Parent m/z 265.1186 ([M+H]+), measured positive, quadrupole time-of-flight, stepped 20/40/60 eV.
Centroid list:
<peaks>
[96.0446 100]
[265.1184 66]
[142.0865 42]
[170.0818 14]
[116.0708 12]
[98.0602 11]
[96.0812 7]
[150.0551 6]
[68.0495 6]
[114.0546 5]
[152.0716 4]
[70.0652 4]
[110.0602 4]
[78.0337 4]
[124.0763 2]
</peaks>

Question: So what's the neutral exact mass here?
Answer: 264.1110
Question: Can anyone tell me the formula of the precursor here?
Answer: C13H17N2O4+
Question: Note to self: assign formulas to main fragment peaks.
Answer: 170.0818 C8H12NO3+; 150.0551 C8H8NO2+; 142.0865 C7H12NO2+; 116.0708 C5H10NO2+; 98.0602 C5H8NO+; 96.0812 C6H10N+; 96.0446 C5H6NO+; 68.0495 C4H6N+
Question: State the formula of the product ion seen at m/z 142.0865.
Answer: C7H12NO2+
Question: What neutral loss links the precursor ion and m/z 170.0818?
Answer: C5H5NO
Question: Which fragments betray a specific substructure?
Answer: 70.0652 = pyrrolinium (proline/pyrrolidine immonium)
Question: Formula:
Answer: C13H16N2O4
Question: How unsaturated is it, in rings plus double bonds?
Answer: 7
Question: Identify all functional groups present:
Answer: carboxylic acid; amide; pyridine; pyrrolidine
Question: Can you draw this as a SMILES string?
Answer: CC(Oc1cccnc1)C(=O)N1CCC(C(=O)O)C1
